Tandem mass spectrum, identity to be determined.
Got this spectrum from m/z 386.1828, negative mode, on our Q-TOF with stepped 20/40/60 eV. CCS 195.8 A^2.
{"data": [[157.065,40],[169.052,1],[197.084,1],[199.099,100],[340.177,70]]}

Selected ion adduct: [M+HCOO]-
Neutral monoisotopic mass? 341.1852
Give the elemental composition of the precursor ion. C19H24N5O4-
Assign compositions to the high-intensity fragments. 340.177 C18H22N5O2-, 199.099 C11H11N4-
m/z 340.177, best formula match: C18H22N5O2-
Identify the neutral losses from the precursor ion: CH2O2 (formic acid from the adduct) to 340.177
Write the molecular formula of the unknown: C18H23N5O2
Total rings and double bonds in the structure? 10
Functional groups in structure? methoxy, urea, benzene ring
Candidate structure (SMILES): COC1(CNC(=O)N2CCn3c(nnc3-c3ccccc3)C2)CCC1
